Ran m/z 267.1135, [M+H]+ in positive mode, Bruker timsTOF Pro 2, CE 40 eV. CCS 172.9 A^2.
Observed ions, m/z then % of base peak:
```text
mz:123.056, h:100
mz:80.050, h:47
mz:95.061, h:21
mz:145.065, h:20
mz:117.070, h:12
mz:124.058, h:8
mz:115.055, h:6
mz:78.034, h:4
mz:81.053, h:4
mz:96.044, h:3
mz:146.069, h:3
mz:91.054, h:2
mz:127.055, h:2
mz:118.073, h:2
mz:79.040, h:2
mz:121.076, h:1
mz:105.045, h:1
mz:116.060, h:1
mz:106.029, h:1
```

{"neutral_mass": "266.1055", "precursor_ion": "C16H15N2O2+", "fragments": "123.056 C6H7N2O+, 95.061 C5H7N2+, 80.050 C5H6N+", "formula": "C16H14N2O2", "rdbe": "11", "groups": "amide, benzene ring, pyridine, furan", "smiles": "c1(C(C)NC(=O)c2ccncc2)cc2ccccc2o1"}
